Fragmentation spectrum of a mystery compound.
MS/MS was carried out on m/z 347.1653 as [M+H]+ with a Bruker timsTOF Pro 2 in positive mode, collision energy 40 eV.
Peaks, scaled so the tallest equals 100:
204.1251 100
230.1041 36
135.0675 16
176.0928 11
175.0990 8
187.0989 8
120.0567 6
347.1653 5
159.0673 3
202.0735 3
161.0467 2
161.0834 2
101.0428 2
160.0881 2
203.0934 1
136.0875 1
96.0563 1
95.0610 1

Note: [M+H]+ assumed; M = 347.1653 - 1.0073 = 346.1580 Da.
60 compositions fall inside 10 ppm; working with C16H22N6OS (+1.3 ppm; RDBE 9).
Breaking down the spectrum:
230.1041 C11H12N5O+, loss of C5H11NS
204.1251 C10H14N5+, loss of C6H9NOS
202.0735 C9H8N5O+, loss of C7H15NS
187.0989 C10H11N4+, loss of C6H12N2OS
176.0928 C8H10N5+, loss of C8H13NOS
175.0990 C9H11N4+, loss of C7H12N2OS
159.0673 C8H7N4+, loss of C8H16N2OS
135.0675 C6H7N4+, loss of C10H16N2OS
120.0567 C6H6N3+, loss of C10H17N3OS
Substructure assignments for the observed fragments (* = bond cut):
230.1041 *C(=O)N1CCC(Nc2ccc3nccn3n2)C1
204.1251 *N1CCC(Nc2ccc3nccn3n2)C1
187.0989 *CCC(C*)Nc1ccc2nccn2n1
135.0675 *Nc1ccc2nccn2n1
Solution: 3-({imidazo[1,2-b]pyridazin-6-yl}amino)-N-(5-methylthiolan-3-yl)pyrrolidine-1-carboxamide (C16H22N6OS), SMILES CC1CC(NC(=O)N2CCC(Nc3ccc4nccn4n3)C2)CS1.
